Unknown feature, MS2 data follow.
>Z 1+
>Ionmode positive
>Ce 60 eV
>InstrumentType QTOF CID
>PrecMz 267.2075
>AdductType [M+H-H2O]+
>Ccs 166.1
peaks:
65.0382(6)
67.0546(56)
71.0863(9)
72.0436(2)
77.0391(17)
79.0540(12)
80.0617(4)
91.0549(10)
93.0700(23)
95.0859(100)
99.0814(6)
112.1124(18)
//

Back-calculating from [M+H-H2O]+, 267.2075 + 17.0033 yields a neutral mass of 284.2108 Da.
Neutral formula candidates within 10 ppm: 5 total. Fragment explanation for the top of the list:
C15H28N2O3 +2.8 ppm, 100%
C8H25FN8O2 +8.2 ppm, 19%
C10H26F2N6O -9.9 ppm, 13%
Best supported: C15H28N2O3, mass error +2.8 ppm, RDBE 3.
Working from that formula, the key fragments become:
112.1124 C7H14N+, loss of C8H13NO2
95.0859 C7H11+, loss of C8H16N2O2
93.0700 C7H9+, loss of C8H18N2O2
91.0549 C7H7+, loss of C8H20N2O2
79.0540 C6H7+, loss of C9H20N2O2
77.0391 C6H5+, loss of C9H22N2O2
71.0863 C5H11+, loss of C10H16N2O2
67.0546 C5H7+, loss of C10H20N2O2
65.0382 C5H5+, loss of C10H22N2O2
Substructures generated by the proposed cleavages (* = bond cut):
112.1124 *CC1CCCCC1N*
95.0859 *CC1CCCCC1*
93.0700 *CC1CCCCC1*
79.0540 *C1CCCCC1*
Identity: N-({[(1R,2R)-2-(hydroxymethyl)cyclohexyl]carbamoyl}methyl)-3,3-dimethylbutanamide, C15H28N2O3, structure CC(C)(C)CC(=O)NCC(=O)NC1CCCCC1CO.
